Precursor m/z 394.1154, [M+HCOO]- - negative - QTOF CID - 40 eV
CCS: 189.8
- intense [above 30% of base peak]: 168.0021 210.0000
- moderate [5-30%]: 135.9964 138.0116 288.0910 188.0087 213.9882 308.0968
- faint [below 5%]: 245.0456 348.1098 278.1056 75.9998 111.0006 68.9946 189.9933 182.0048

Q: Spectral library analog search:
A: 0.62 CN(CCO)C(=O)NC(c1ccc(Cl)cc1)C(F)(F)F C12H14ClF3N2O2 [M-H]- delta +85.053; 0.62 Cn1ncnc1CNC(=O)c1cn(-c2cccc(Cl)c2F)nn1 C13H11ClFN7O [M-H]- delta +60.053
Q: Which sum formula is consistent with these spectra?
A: C15H19ClF3N3O
Q: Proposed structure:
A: N(C(=O)NC(c1ccc(Cl)cc1)C(F)(F)F)C1CCN(C)CC1
